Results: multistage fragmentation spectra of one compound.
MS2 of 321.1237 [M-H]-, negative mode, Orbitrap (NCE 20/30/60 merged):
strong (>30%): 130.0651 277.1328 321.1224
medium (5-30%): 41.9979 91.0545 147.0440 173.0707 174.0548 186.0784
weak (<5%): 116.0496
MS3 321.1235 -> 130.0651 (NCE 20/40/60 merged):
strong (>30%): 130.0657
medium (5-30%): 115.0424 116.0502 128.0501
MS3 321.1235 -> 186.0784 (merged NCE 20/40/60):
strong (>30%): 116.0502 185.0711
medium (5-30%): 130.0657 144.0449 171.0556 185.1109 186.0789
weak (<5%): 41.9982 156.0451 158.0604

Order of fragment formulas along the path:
C19H17N2O3- -(C8H7O2)-> C11H10N2O-
Determine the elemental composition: C19H18N2O3
Structure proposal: Cn1c(C(=O)NC(Cc2ccccc2)C(=O)O)cc2ccccc21
Name: EiM08-36801
